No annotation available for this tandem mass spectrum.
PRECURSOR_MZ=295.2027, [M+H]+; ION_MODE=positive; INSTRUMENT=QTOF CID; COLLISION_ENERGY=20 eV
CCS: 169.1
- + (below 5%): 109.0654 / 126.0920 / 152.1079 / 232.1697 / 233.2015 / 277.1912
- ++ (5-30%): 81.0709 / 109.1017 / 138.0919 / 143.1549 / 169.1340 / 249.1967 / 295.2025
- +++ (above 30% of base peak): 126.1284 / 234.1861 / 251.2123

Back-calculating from [M+H]+, 295.2027 - 1.0073 yields a neutral mass of 294.1954 Da.
How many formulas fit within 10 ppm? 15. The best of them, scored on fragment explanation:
C16H26N2O3 +3.7 ppm, 100%
C14H23FN6 -4.8 ppm, 49%
C10H27N6O2P +7.2 ppm, 94%
C11H24F2N6O -8.6 ppm, 54%
C9H23FN8O2 +8.9 ppm, 77%
Checked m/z 233.2015 again - fits C15H25N2+ under C16H26N2O3, nothing fits under C10H27N6O2P.
Fragment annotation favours C16H26N2O3, with a +3.7 ppm error and RDBE of 5.
Consistent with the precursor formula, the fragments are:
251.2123 C15H27N2O+, loss of carbon dioxide (CO2)
249.1967 C15H25N2O+, loss of formic acid (or H2O + CO) (CH2O2)
234.1861 C15H24NO+, loss of CH3NO2
169.1340 C9H17N2O+, loss of C7H10O2
126.1284 C8H16N+, loss of C8H11NO3
What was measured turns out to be O=C(NCC1CCC(CN)CC1)C1(C(=O)O)CC=CCC1, i.e. C16H26N2O3.
